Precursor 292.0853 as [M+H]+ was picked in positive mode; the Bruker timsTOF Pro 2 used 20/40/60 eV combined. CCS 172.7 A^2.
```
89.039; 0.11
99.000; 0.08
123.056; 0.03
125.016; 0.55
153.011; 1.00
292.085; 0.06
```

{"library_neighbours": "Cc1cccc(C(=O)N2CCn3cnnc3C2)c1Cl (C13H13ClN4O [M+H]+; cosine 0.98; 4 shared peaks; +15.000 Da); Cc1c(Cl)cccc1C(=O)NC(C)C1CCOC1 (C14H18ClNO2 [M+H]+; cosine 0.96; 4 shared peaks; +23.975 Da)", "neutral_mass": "291.0775", "candidate_formulas": "C9H17ClF3N3S (-1.2 ppm), C14H14ClN3O2 (+2.0 ppm), C8H18FNO7S (-2.7 ppm), C20H9N3 (-5.6 ppm), C8H19Cl2N3O4 (+9.5 ppm); 46 CHNOPSFCl formulas within 10 ppm", "formula": "C14H14ClN3O2", "precursor_ion": "C14H15ClN3O2+", "fragments": "153.011 C8H6ClO+; 125.016 C7H6Cl+; 89.039 C7H5+", "smiles": "Cc1cc(Cl)cc(C(=O)NCc2nnc(C3CC3)o2)c1", "name": "3-chloro-N-[(5-cyclopropyl-1,3,4-oxadiazol-2-yl)methyl]-5-methylbenzamide"}
